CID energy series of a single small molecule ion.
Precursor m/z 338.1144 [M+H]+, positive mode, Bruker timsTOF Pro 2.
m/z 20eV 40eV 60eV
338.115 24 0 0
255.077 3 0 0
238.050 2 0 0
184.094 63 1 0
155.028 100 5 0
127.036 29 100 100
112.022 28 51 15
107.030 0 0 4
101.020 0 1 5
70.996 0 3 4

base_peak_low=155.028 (C6H7N2OS+); base_peak_high=127.036 (C7H5F2+)
formula	C16H17F2N3OS
smiles	Cc1nc(CNC(=O)N(Cc2ccc(F)cc2F)C2CC2)cs1
name	1-cyclopropyl-1-[(2,4-difluorophenyl)methyl]-3-[(2-methyl-1,3-thiazol-4-yl)methyl]urea
